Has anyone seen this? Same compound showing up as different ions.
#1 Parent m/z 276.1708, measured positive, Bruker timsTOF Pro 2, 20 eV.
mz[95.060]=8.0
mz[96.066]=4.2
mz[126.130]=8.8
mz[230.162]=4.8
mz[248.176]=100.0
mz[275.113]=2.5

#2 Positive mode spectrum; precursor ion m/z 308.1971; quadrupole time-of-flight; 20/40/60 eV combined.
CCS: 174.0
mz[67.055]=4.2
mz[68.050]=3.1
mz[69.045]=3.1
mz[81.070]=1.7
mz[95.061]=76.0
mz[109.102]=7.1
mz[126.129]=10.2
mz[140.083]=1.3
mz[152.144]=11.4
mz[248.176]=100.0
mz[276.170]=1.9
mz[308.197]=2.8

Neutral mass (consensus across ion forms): 307.1897 from 276.1708 as [M+H-CH3OH]+, 307.1898 from 308.1971 as [M+H]+
Q: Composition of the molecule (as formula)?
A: C16H25N3O3
Q: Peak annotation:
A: from the [M+H-CH3OH]+ precursor, 248.176 C14H22N3O+; 95.060 C5H7N2+
Q: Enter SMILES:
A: CCC1CCC(NC(=O)C(C)n2cccn2)(C(=O)OC)CC1
